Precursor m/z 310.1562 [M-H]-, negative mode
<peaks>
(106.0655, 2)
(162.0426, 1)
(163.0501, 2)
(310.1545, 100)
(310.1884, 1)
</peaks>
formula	C18H21N3O2
smiles	CN(CCCNc1cccc2c1NC(=O)CO2)c1ccccc1
instrument	Orbitrap ID-X
collision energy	NCE 20%
